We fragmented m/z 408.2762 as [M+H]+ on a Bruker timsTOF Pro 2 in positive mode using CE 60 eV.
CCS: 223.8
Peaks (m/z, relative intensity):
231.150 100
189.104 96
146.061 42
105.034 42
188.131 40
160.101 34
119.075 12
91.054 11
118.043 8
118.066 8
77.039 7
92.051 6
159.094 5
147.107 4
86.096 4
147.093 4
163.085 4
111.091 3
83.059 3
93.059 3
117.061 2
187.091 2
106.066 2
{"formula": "C24H33N5O", "smiles": "CC(C)N1CCN(c2ccc(C(=O)N3CCN(Cc4ccncc4)CC3)cc2)CC1"}
